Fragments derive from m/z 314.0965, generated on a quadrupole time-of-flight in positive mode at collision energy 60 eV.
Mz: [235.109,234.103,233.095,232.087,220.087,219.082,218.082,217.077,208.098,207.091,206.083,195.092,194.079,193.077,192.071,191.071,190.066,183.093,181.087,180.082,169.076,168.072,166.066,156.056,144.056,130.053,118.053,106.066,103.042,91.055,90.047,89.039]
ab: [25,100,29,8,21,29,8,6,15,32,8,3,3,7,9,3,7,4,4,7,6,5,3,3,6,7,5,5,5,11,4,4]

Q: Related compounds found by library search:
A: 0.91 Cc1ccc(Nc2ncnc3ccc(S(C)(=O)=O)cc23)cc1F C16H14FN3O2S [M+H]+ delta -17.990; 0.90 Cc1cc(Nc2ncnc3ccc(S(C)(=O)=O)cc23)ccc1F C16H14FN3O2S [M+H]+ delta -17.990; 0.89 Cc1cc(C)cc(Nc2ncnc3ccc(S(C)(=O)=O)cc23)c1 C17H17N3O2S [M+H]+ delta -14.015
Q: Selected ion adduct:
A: [M+H]+
Q: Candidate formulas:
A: C16H15N3O2S (+2.3 ppm), C9H18ClFN5O2P (+6.9 ppm), C13H17Cl2N5 (+10.0 ppm); 52 CHNOPSFCl formulas within 10 ppm
Q: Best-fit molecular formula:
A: C16H15N3O2S
Q: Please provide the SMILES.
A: CS(=O)(=O)c1ccc2ncnc(Nc3cccc(C)c3)c2c1
